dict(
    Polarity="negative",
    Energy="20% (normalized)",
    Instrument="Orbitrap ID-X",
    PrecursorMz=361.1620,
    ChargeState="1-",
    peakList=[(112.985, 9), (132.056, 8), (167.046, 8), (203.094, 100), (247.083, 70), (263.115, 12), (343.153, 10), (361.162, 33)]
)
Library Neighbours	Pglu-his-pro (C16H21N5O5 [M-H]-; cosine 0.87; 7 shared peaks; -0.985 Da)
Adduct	[M-H]-
Formula	C16H22N6O4
Smiles	NC(=O)C1CCCN1C(=O)C(Cc1cnc[nH]1)NC(=O)C1CCC(=O)N1
Name	protirelin
Main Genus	Homo
